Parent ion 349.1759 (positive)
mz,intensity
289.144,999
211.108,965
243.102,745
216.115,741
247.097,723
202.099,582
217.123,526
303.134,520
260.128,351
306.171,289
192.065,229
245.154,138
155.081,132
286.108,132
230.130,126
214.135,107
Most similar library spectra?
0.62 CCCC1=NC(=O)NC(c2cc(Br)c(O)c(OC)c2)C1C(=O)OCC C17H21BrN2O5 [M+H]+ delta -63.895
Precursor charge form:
[M+H]+
Composition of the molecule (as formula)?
C18H24N2O5
Precursor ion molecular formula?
C18H25N2O5+
Peak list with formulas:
289.144 C17H21O4+; 243.102 C15H15O3+; 211.108 C10H15N2O3+
Annotation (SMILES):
c1cc(OC)c(OC)c(C2NC(=O)NC(CCC)=C2C(=O)OCC)c1
MS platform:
Orbitrap ID-X
Energy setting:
NCE 20
